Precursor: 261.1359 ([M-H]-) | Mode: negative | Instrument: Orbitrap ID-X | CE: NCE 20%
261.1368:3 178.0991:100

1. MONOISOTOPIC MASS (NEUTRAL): 262.1430
2. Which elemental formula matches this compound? C13H18N4O2
3. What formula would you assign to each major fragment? 178.0991 C9H12N3O-
4. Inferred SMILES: C1(NC(=O)Nc2ccc(N(CC)C(C)=O)nc2)CC1
